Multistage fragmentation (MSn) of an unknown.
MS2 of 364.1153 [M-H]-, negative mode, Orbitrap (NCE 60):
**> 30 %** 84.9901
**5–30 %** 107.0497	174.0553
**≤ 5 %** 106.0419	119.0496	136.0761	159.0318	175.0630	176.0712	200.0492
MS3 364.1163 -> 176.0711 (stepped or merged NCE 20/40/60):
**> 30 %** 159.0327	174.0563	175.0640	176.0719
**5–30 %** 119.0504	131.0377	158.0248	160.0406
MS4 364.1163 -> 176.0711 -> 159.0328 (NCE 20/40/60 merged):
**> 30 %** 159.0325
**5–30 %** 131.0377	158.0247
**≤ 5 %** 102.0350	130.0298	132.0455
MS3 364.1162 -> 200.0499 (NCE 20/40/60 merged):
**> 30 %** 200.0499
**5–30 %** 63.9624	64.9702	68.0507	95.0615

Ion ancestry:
C19H17F3NO3- -(C9H7F3O)-> C10H10NO2- -(CH5)-> C9H5NO2-
{"formula": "C19H18F3NO3", "smiles": "CN(Cc1cccc(O)c1)C(=O)C1CC1c1ccccc1OC(F)(F)F"}
